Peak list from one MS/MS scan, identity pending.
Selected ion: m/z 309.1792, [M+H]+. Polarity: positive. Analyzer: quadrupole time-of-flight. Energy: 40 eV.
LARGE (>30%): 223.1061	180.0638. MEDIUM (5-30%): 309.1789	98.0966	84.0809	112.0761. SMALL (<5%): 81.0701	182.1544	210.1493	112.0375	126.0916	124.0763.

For [M+H]+ the neutral molecule weighs 309.1792 - 1.0073 = 308.1719.
Taking C14H23F3N2O2 from the 22 candidates at 10 ppm (+2.5 ppm error, RDBE 3).
Given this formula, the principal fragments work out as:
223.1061 C9H14F3N2O+, loss of C5H10O
210.1493 C12H20NO2+, loss of C2H4F3N
182.1544 C11H20NO+, loss of C3H4F3NO
180.0638 C7H9F3NO+, loss of C7H15NO
112.0761 C6H10NO+, loss of C8H14F3NO
98.0966 C6H12N+, loss of C8H12F3NO2
84.0809 C5H10N+, loss of C9H14F3NO2; tetrahydropyridinium (piperidine type)
81.0701 C6H9+, loss of C8H15F3N2O2
Fragment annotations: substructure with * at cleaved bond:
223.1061 *CN1CCCC(C(=O)NCC(F)(F)F)C1
210.1493 *C(=O)C1CCCN(CCC2CCCO2)C1
182.1544 *C1CCCN(CCC2CCCO2)C1
98.0966 *CN1CCCC(*)C1
Conclusion: 1-[2-(oxolan-2-yl)ethyl]-N-(2,2,2-trifluoroethyl)piperidine-3-carboxamide, C14H23F3N2O2, O=C(NCC(F)(F)F)C1CCCN(CCC2CCCO2)C1.
